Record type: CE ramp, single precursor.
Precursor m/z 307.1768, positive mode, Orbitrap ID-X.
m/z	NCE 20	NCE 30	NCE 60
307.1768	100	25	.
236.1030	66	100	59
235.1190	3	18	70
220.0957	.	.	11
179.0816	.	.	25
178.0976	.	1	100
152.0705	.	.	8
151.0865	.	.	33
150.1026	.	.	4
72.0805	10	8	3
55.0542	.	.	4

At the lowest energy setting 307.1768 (C15H23N4O3+) is the base peak; at the highest, 178.0976 (C9H12N3O+) is.
adduct	[M+H]+
fragments	235.1190 C11H15N4O2+, 178.0976 C9H12N3O+
formula	C15H22N4O3
smiles	CCc1cnc2c(c1NC(CC)CO)c(=O)n(C)c(=O)n2C
